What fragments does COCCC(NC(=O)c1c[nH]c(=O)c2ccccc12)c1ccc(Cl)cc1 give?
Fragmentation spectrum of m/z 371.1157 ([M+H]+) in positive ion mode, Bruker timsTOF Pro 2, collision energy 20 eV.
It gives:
371.117	81	C20H20ClN2O3+
339.090	240	C19H16ClN2O2+
200.084	716	C10H15ClNO+
189.066	999	C10H9N2O2+
183.058	642	C10H12ClO+
172.040	988	C10H6NO2+
165.048	152	C10H10Cl+
153.047	220	C9H10Cl+
151.032	437	C9H8Cl+
139.031	729	C8H8Cl+
125.016	339	C7H6Cl+
